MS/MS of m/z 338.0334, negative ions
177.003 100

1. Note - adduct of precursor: [M-H]-
2. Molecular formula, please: C13H8F3N5OS
3. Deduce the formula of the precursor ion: C13H7F3N5OS-
4. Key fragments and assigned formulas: 177.003 C4F3N4O-
5. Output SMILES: O=C(Nc1nnc(C(F)(F)F)[nH]1)c1cnc(-c2ccccc2)s1
6. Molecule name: 2-phenyl-N-[5-(trifluoromethyl)-4H-1,2,4-triazol-3-yl]-1,3-thiazole-5-carboxamide
7. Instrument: Bruker timsTOF Pro 2
8. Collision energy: 60 eV
9. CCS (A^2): 171.3
